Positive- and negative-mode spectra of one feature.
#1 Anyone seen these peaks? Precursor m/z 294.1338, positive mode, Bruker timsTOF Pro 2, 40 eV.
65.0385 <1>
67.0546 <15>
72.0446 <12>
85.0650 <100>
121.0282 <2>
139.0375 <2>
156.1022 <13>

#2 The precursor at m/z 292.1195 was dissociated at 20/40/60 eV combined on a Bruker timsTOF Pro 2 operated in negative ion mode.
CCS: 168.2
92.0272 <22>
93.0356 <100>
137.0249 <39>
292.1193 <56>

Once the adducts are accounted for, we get 293.1265 from 294.1338 as [M+H]+; 293.1268 from 292.1195 as [M-H]-.
{"formula": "C15H19NO5", "fragments": "from the [M-H]- precursor, 137.0249 C7H5O3-, 93.0356 C6H5O-, 92.0272 C6H4O-", "smiles": "O=C(O)c1ccc(OCCNC(=O)C2CCCCO2)cc1"}
